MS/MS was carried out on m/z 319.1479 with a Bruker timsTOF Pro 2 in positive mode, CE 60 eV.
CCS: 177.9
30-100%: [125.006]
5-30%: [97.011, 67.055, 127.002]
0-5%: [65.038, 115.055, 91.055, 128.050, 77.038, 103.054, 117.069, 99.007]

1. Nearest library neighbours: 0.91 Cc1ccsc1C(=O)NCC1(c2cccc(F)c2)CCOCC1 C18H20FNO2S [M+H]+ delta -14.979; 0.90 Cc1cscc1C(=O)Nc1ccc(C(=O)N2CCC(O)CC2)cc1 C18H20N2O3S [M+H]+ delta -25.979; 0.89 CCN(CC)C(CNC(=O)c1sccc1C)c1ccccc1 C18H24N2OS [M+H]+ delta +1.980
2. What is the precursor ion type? [M+H-CH3OH]+
3. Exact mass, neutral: 350.1664
4. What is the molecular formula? C18H26N2O3S
5. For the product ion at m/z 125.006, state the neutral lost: C11H18N2O
6. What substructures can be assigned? amide; methoxy; piperidine; thiophene
7. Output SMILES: C(C)(OC)(C(=O)N1CCC(NC(=O)c2ccc(C)s2)CC1)C1CC1
